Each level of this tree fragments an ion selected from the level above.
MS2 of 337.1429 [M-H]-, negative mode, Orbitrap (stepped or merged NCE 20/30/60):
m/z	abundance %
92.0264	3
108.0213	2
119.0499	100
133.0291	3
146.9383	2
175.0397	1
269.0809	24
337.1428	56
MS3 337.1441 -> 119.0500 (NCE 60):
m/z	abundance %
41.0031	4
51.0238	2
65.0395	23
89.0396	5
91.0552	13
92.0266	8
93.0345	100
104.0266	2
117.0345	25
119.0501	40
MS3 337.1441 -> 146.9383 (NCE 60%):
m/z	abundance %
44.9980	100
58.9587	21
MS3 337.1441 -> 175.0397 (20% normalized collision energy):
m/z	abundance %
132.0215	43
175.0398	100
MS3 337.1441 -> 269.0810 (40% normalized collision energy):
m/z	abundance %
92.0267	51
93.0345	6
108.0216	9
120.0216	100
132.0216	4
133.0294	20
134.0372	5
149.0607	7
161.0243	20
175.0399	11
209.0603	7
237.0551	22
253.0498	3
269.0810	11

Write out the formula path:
C21H21O4- -(C13H14O3)-> C8H7O-
C21H21O4- -(C11H14O)-> C10H7O3-
C21H21O4- -(C5H8)-> C16H13O4-
formula: C21H22O4
smiles: COc1cc2c(cc1CC=C(C)C)C(=O)CC(c1ccc(O)cc1)O2
name: Bavachinin
main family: Fabaceae
